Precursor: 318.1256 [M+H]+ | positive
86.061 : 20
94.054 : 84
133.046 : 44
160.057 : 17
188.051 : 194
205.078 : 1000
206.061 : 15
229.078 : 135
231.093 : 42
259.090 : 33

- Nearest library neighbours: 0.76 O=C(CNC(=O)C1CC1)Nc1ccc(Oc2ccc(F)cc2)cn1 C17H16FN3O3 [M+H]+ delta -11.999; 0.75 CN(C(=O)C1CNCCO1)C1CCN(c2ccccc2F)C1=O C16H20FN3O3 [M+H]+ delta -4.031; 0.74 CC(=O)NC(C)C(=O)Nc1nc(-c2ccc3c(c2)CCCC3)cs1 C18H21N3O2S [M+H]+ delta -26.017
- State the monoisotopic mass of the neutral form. 317.1176
- What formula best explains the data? C16H16FN3O3
- Which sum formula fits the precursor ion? C16H17FN3O3+
- Please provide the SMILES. CC(=O)NC(C)C(=O)Nc1ccc(Oc2ccc(F)cc2)cn1
- Instrument: Bruker timsTOF Pro 2
- Which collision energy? 40 eV
- CCS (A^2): 176.6
